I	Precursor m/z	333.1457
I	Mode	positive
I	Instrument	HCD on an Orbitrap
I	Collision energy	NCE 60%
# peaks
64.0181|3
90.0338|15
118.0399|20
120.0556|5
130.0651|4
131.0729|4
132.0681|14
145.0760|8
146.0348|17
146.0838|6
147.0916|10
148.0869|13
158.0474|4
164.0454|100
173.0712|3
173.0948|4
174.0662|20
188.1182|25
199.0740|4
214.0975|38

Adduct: [M+H]+
Candidate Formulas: C14H21FN2O6 (+0.2 ppm), C18H16N6O (-0.4 ppm), C11H26Cl2N4O3 (+0.7 ppm), C9H25ClN6O3S (-4.0 ppm), C12H26FO7P (-4.8 ppm); 30 CHNOPSFCl formulas within 5 ppm
Formula: C18H16N6O
Precursor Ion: C18H17N6O+
Fragments: 214.0975 C12H12N3O+, 188.1182 C11H14N3+, 118.0399 C6H4N3+
Groups: amide, benzene ring, pyridine, pyrazole
Smiles: Cc1cc(C)n(-c2ccc(NC(=O)c3[nH]nc4ncccc34)cc2)n1
